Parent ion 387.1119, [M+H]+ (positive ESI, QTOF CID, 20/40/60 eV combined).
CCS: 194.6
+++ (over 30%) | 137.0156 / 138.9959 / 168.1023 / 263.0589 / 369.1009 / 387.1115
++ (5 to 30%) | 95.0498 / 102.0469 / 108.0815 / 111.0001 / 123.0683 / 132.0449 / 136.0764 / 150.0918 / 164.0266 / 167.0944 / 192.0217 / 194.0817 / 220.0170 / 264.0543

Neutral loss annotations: H2O (water) to 369.1009
Q: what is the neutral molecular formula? C20H19ClN2O4
Write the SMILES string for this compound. Cc1ccc(C2CN(C(=O)Cc3coc(-c4ccc(Cl)cc4)n3)CCO2)o1
Common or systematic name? 2-[2-(4-chlorophenyl)-1,3-oxazol-4-yl]-1-[2-(5-methylfuran-2-yl)morpholin-4-yl]ethan-1-one
